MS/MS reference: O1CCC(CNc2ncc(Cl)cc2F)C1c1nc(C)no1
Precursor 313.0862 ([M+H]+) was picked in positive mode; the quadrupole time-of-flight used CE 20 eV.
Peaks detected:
83.050   33
97.029   35
98.061   32
114.055   112
126.055   146
137.071   26
139.087   48
155.082   118
159.012   999
167.082   153
229.054   135
257.049   306
313.087   695
